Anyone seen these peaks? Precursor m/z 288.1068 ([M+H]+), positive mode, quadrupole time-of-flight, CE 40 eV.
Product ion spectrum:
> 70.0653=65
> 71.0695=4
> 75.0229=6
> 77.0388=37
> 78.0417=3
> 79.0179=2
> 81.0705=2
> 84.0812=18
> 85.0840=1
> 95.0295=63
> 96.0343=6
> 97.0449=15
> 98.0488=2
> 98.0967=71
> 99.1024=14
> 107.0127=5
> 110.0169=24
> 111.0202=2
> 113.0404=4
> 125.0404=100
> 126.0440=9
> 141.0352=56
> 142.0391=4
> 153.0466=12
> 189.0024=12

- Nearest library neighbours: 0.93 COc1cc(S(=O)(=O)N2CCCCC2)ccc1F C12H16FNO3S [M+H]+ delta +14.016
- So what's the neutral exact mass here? 287.0991
- Which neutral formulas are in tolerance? C11H12F3N5O (+0.4 ppm), C13H18FNO3S (+1.3 ppm), C16H17NO2S (+5.3 ppm), C11H15F2N5S (-7.3 ppm); 29 CHNOPSFCl formulas within 10 ppm
- Which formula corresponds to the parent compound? C13H18FNO3S
- Structure, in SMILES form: COc1cc(S(=O)(=O)N2CCCCCC2)ccc1F
